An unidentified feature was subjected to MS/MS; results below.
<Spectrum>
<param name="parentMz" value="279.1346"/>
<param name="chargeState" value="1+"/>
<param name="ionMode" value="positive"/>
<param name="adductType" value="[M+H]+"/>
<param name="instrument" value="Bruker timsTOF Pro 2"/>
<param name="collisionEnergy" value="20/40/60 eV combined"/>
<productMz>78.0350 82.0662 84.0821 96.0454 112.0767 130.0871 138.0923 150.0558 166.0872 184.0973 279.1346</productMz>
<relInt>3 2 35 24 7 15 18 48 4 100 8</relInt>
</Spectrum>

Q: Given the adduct [M+H]+, what is the neutral mass? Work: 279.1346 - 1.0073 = 278.1273 Da.
Neutral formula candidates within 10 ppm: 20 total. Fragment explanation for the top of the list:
C11H19FN2O5 -1.7 ppm, 65%
C14H18N2O4 +2.4 ppm, 84%
C8H19N6O3P +6.1 ppm, 67%
Preferred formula C14H18N2O4 -- +2.4 ppm, RDBE 7, strongest fragment support.
My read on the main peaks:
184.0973 C9H14NO3+, loss of C5H5NO
166.0872 C9H12NO2+, loss of C5H7NO2
150.0558 C8H8NO2+, loss of C6H11NO2
138.0923 C8H12NO+, loss of C6H7NO3
130.0871 C6H12NO2+, loss of C8H7NO2
112.0767 C6H10NO+, loss of C8H9NO3
96.0454 C5H6NO+, loss of C9H13NO3
84.0821 C5H10N+, loss of C9H9NO4
Candidate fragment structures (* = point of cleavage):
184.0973 *CCC(=O)N1CCC(C)(C(=O)O)C1
166.0872 *CCC(=O)N1CCC(C)(C(*)=O)C1
150.0558 *C(=O)CCn1ccccc1=O
138.0923 *CCC(=O)N1CCC(*)(C)C1
Spectrum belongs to 3-methyl-1-[3-(2-oxo-1,2-dihydropyridin-1-yl)propanoyl]pyrrolidine-3-carboxylic acid (C14H18N2O4); structure given as CC1(C(=O)O)CCN(C(=O)CCn2ccccc2=O)C1.
